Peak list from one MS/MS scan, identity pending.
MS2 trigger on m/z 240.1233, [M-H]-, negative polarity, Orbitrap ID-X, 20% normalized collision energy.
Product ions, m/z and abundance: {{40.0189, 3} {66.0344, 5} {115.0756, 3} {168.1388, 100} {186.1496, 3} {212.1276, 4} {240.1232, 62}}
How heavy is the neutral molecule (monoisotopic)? 241.1314
What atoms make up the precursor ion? C12H18NO4-
Assign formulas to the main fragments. 212.1276 C11H18NO3-; 168.1388 C10H18NO-; 66.0344 C4H4N-
Peak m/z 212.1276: C11H18NO3-
Which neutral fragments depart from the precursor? CO (carbon monoxide) to 212.1276
Determine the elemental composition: C12H19NO4
What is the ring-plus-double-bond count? 4
What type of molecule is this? Organic acids and derivatives > Carboxylic acids and derivatives > Amino acids, peptides, and analogues
Structural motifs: carboxylic acid, amide, ketone, pyrrolidine
Structure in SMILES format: CCC(C)(C)C(=O)C(=O)N1CCCC1C(=O)O
